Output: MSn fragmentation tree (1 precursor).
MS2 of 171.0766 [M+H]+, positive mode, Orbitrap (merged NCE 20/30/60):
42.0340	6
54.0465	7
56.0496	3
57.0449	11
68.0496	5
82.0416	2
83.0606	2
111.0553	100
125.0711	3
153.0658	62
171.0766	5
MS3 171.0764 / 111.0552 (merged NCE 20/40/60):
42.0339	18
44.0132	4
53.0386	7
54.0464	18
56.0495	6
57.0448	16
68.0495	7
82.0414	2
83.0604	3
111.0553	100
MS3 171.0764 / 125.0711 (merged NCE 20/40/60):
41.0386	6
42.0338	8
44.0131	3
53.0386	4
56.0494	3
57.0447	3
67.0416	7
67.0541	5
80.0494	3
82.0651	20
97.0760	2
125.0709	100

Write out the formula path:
C7H11N2O3+, minus C2H4O2 gives C5H7N2O+
C7H11N2O3+, minus CH2O2 gives C6H9N2O+
1. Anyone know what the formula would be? C7H10N2O3
2. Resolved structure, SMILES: CC1=NNC(=O)C1CCC(=O)O
